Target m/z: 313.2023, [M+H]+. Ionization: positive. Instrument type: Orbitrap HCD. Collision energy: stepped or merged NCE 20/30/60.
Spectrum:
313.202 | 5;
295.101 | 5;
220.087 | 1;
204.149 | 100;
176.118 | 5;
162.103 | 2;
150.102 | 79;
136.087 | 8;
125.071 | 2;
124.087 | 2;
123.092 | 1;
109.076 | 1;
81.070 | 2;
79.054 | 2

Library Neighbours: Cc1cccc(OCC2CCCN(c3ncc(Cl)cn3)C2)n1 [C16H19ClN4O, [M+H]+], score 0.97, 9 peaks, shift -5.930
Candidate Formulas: C18H24N4O (0.0 ppm), C10H26ClFN8 (-0.9 ppm), C10H28N6O3S (+2.1 ppm), C15H25FN4O2 (-3.6 ppm); 10 CHNOPSFCl formulas within 5 ppm
Formula: C18H24N4O
Fragments: 204.149 C12H18N3+; 176.118 C10H14N3+; 150.102 C8H12N3+; 136.087 C7H10N3+
Groups: pyridine, piperidine, pyrimidine
Smiles: Cc1cccc(OCC2CCCN(c3nc(C)cc(C)n3)C2)n1
